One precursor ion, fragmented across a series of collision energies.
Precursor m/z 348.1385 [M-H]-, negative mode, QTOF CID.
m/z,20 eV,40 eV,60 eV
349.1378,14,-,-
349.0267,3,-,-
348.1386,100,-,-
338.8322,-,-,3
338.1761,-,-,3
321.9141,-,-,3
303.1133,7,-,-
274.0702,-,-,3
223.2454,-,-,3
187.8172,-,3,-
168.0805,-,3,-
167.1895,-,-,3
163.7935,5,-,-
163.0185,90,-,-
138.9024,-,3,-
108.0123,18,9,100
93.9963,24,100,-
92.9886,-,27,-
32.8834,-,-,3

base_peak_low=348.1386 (C17H22N3O3S-); base_peak_high=108.0123 (C2H6NO2S-)
Fragments: 163.0185 C4H7N2O3S-, 108.0123 C2H6NO2S-, 93.9963 CH4NO2S-, 92.9886 CH3NO2S-
Formula: C17H23N3O3S
Smiles: CNS(=O)(=O)CCNC(=O)N1C2C=C(c3ccccc3)CC1CC2
